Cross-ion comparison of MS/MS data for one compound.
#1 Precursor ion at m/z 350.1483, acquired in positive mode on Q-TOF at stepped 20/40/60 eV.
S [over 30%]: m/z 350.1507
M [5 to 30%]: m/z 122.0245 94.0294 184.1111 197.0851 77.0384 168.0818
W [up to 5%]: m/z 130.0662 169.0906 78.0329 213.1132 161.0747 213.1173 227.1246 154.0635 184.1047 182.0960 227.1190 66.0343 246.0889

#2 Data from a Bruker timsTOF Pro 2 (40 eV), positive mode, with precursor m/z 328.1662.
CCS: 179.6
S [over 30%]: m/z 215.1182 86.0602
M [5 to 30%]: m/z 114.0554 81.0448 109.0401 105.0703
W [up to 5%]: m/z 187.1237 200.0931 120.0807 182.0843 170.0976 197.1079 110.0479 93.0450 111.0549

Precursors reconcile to 327.1591 from 350.1483 as [M+Na]+; 327.1589 from 328.1662 as [M+H]+.
1. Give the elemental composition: C18H21N3O3
2. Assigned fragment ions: from the [M+Na]+ precursor, 197.0851 C13H11NO+; 168.0818 C12H10N+; 122.0245 C6H4NO2+; 94.0294 C5H4NO+; 77.0384 C6H5+
3. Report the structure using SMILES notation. CC(=O)N(C)CC(=O)Nc1cccnc1Oc1cccc(C)c1C
